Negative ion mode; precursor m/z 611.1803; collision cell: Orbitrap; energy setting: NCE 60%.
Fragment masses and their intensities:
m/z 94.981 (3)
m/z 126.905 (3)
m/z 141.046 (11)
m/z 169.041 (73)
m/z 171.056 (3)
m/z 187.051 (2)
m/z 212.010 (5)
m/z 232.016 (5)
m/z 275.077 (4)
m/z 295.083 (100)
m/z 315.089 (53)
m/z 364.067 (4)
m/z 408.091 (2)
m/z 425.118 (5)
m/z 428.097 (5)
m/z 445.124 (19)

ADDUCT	[M+HCOO]-
FORMULA	C27H25F3N8OS
FRAGMENTS	295.083 C13H13F2N4S-; 275.077 C13H12FN4S-; 232.016 C8H5F3N3S-; 171.056 C10H7N2O-; 169.041 C10H5N2O-; 141.046 C9H5N2-
SMILES	N#Cc1cc2cc(CN3CCC(Nc4ncnc5sc(CC(F)(F)F)cc45)CC3)c(O)cc2n1Cc1cn[nH]c1
